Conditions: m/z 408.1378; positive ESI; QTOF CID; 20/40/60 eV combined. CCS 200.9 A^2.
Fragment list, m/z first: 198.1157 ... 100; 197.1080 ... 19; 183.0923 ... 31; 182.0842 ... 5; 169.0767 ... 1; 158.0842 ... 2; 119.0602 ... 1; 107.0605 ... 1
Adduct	[M+H]+
Formula	C22H21N3O3S
Name	N-{2-[(4-methylphenyl)amino]phenyl}-2-oxo-1,2,3,4-tetrahydroquinoline-6-sulfonamide
Smiles	Cc1ccc(Nc2ccccc2NS(=O)(=O)c2ccc3c(c2)CCC(=O)N3)cc1
